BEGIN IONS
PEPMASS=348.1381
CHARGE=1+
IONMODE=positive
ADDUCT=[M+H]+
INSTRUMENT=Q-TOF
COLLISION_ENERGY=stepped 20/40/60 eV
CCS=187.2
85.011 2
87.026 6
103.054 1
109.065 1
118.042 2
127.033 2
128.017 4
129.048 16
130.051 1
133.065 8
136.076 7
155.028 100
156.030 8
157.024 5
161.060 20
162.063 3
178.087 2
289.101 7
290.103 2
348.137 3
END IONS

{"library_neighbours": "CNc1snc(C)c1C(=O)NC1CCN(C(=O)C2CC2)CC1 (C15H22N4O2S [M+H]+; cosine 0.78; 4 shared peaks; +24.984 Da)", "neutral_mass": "347.1304", "formula": "C17H21N3O3S", "smiles": "n1c(NC(=O)CC(NC(C)=O)c2ccc(OC)cc2)sc(C)c1C"}
